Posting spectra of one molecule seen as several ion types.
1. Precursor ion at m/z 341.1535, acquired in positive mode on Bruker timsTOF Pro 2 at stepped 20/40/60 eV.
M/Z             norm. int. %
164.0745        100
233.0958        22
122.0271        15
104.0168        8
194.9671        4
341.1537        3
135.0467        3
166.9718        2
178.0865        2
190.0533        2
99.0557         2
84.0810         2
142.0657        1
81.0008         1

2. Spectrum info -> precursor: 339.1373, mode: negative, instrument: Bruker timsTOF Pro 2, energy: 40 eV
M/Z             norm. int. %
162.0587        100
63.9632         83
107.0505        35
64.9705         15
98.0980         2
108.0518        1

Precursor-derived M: 340.1462 from 341.1535 as [M+H]+; 340.1446 from 339.1373 as [M-H]-.
{"formula": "C16H24N2O4S", "fragments": "from the [M+H]+ precursor, 233.0958 C9H17N2O3S+; 164.0745 C6H14NO2S+; 122.0271 C3H8NO2S+; 104.0168 C3H6NOS+", "smiles": "c1(C)cccc(OCCNC(=O)N2CCC(C)S(=O)(=O)CC2)c1"}
